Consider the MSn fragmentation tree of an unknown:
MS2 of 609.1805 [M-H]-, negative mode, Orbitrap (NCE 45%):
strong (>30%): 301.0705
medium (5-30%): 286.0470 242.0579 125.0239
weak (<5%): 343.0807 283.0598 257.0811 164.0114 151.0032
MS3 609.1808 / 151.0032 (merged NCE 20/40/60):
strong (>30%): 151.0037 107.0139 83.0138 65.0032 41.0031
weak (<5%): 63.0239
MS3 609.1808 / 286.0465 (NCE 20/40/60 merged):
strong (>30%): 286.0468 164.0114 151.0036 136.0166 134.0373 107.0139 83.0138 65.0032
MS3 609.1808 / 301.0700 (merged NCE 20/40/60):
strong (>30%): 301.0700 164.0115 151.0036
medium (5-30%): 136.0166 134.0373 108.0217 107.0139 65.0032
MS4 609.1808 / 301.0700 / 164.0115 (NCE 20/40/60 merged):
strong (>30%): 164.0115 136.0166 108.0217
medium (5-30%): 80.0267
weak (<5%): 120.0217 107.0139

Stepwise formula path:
C28H33O15-, minus C21H30O11 gives C7H3O4-
C28H33O15-, minus C13H23O9 gives C15H10O6-
C28H33O15-, minus C12H20O9 gives C16H13O6-, minus C8H9O2 gives C8H4O4-
1. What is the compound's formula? C28H34O15
2. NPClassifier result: Shikimates and Phenylpropanoids / Flavonoids / Flavanones
3. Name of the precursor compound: Neohesperidin
4. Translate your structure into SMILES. COc1ccc(C2CC(=O)c3c(O)cc(OC4OC(CO)C(O)C(O)C4OC4OC(C)C(O)C(O)C4O)cc3O2)cc1O
5. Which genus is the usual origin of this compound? Citrus
